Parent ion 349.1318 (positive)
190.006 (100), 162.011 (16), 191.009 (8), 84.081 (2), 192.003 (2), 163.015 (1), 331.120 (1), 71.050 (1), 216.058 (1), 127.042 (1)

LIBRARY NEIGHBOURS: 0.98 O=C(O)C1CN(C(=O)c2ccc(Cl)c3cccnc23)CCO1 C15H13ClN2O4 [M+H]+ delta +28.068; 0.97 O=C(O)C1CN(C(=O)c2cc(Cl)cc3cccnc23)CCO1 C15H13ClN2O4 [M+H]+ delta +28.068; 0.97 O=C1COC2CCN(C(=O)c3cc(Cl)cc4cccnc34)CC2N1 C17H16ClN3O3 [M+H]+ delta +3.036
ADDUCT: [M+H]+
CANDIDATE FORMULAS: C18H21ClN2O3 (+1.3 ppm), C12H22ClN6O2P (+4.3 ppm), C15H22ClF5O (-9.8 ppm); 87 CHNOPSFCl formulas within 10 ppm
FORMULA: C18H21ClN2O3
FRAGMENTS: 190.006 C10H5ClNO+; 162.011 C9H5ClN+
GROUPS: amide, methoxy, benzene ring, pyridine, morpholine, aryl chloride
SMILES: COCC1CN(C(=O)c2cc(Cl)cc3cccnc23)CC(C)(C)O1
INSTRUMENT: Bruker timsTOF Pro 2
COLLISION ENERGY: 40 eV
CCS: 181.2
